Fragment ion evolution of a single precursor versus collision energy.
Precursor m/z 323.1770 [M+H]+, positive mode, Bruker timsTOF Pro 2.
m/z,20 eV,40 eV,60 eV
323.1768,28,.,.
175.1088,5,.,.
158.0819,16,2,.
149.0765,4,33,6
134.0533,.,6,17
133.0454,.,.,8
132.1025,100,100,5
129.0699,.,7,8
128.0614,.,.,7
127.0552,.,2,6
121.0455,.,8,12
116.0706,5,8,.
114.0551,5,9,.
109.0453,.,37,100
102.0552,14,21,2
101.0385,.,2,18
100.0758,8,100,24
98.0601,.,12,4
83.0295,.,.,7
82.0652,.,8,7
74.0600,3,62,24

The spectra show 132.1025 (C6H14NO2+) as the strongest signal at low energy, with 109.0453 (C7H6F+) taking its place at high energy.
Based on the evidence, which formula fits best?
C17H23FN2O3
Can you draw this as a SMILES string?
COCC1CN(C(=O)NCC2(c3ccccc3F)CC2)CCO1
What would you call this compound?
N-{[1-(2-fluorophenyl)cyclopropyl]methyl}-2-(methoxymethyl)morpholine-4-carboxamide
